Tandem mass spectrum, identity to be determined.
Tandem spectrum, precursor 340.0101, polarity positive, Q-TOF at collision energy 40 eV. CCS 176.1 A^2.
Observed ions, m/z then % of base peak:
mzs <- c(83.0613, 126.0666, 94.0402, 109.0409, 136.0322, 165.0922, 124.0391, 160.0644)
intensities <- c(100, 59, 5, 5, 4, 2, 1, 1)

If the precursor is [M+H]+, then M = 340.0101 - 1.0073 = 339.0028 Da.
The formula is C13H11BrFN3O2 (+2.8 ppm, RDBE 9).
Candidate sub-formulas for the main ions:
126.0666 C5H8N3O+, loss of C8H4BrFO
94.0402 C4H4N3+, loss of C9H8BrFO2
83.0613 C4H7N2+, loss of C9H5BrFNO2
Fragment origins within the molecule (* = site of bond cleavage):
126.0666 *NC(=O)c1ccnn1C
83.0613 *c1ccnn1C
Annotation: n1ccc(C(=O)NC2COc3cc(F)c(Br)cc32)n1C, C13H11BrFN3O2
